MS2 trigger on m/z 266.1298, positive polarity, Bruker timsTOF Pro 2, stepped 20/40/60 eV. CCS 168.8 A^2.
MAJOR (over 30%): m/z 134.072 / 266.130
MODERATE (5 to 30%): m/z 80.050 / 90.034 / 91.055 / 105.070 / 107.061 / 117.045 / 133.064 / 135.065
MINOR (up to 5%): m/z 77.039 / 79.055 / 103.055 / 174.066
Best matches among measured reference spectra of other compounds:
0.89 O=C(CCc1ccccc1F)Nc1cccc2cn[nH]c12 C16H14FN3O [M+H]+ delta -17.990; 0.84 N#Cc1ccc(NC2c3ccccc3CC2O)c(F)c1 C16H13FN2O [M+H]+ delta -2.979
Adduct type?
[M+H]+
Predicted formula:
C16H15N3O
What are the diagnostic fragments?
91.055 = benzyl/tropylium; 77.039 = phenyl
Notes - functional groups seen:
amide; benzene ring; pyrazole
Deduced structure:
O=C(CCc1ccccc1)Nc1cccc2cn[nH]c12
